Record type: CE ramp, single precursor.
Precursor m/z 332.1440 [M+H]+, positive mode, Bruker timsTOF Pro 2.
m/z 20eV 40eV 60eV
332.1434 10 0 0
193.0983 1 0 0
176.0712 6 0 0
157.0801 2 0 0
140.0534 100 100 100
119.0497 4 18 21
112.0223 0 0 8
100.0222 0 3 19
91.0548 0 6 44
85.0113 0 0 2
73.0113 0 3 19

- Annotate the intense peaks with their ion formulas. 140.0534 C7H10NS+; 119.0497 C8H7O+; 100.0222 C4H6NS+; 91.0548 C7H7+
- Best-fit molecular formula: C17H21N3O2S
- Can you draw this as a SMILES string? Cc1cnc(C(C)(C)NC(=O)CNC(=O)c2ccccc2C)s1
- Compound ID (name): N-[2-(5-methyl-1,3-thiazol-2-yl)propan-2-yl]-2-[(2-methylphenyl)formamido]acetamide
